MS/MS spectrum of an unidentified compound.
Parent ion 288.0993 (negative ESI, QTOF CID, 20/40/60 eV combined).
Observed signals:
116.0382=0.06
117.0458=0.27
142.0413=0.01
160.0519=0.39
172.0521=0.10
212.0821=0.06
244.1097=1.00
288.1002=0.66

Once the [M-H]- adduct is accounted for, M = 288.0993 + 1.0073 = 289.1066 Da.
Searched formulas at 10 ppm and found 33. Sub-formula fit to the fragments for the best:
C14H15N3O4 +1.1 ppm, 100%
C10H19F3NO3P +3.8 ppm, 100%
C12H20NO5P -4.6 ppm, 100%
C13H20ClNO4 -5.2 ppm, 100%
C13H18F2NO2P +7.8 ppm, 100%
Tie-break: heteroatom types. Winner C14H15N3O4 (+1.1 ppm, RDBE 9); runner-up C12H20NO5P needs more element kinds.
Subformula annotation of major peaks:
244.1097 C13H14N3O2-, loss of carbon dioxide (CO2)
212.0821 C12H10N3O-, loss of C2H4O3
172.0521 C9H6N3O-, loss of C5H8O3
160.0519 C8H6N3O-, loss of C6H8O3
117.0458 C7H5N2-, loss of C7H9NO4
Bond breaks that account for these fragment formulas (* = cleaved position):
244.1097 *C1(OC)CCN(C(=O)c2ccc3[nH]ncc3c2)C1
212.0821 *C1(*)CCN(C(=O)c2ccc3[nH]ncc3c2)C1
160.0519 *N(*)C(=O)c1ccc2[nH]ncc2c1
117.0458 *c1ccc2[nH]ncc2c1
Candidate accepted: COC1(C(=O)O)CCN(C(=O)c2ccc3[nH]ncc3c2)C1, C14H15N3O4.
